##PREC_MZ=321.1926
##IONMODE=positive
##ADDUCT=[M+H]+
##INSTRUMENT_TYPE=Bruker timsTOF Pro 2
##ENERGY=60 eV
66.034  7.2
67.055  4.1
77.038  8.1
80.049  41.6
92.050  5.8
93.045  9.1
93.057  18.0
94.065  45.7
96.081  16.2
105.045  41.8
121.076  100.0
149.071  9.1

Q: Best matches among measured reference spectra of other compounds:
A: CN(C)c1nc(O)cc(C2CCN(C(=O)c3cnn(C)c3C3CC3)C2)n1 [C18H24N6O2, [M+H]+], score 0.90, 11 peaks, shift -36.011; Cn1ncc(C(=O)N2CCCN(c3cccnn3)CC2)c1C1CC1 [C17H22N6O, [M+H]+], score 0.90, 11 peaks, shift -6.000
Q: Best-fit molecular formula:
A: C16H24N4O3
Q: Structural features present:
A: amide, alcohol, piperidine, pyrazole
Q: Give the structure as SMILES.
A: CNC(=O)CC1(O)CCCN(C(=O)c2cnn(C)c2C2CC2)C1
